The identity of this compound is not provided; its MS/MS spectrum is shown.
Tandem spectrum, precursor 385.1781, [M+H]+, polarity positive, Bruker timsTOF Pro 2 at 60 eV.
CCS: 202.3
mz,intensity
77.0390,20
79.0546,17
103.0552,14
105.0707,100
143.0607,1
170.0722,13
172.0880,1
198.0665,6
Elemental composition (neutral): C22H20N6O. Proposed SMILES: Cc1ccccc1Cn1ccc(NC(=O)c2ccc(Nc3ncccn3)cc2)n1.
